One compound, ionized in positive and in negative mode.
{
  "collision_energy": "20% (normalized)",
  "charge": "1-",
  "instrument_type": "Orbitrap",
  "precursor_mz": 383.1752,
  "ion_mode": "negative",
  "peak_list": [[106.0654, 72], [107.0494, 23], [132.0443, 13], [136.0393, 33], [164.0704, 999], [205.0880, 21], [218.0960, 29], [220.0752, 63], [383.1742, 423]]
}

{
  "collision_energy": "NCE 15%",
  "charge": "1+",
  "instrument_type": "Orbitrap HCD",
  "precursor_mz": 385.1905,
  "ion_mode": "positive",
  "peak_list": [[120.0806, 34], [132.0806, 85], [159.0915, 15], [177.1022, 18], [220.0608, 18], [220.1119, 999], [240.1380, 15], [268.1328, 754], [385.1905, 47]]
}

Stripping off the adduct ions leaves 384.1825 from 383.1752 as [M-H]-; 384.1832 from 385.1905 as [M+H]+.
Question: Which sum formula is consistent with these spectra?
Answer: C25H24N2O2
Question: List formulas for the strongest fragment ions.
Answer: from the [M+H]+ precursor, 268.1328 C17H18NO2+, 220.1119 C16H14N+, 132.0806 C9H10N+, 120.0806 C8H10N+
Question: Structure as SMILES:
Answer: Cc1cccc(OCC(=O)NCC(c2ccccc2)c2c[nH]c3ccccc23)c1
Question: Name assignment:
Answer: N-[2-(1H-indol-3-yl)-2-phenylethyl]-2-(3-methylphenoxy)acetamide
